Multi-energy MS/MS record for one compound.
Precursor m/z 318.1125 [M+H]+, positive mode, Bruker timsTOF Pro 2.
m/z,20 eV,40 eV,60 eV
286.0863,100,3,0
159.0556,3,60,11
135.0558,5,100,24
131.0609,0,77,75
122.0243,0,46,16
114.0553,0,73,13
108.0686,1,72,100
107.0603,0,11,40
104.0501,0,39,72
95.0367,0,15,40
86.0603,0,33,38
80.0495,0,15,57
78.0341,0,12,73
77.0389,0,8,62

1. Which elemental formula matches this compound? C12H19N3O5S
2. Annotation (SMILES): CNS(=O)(=O)c1ccc(C(=O)NC(C)C(OC)OC)cn1
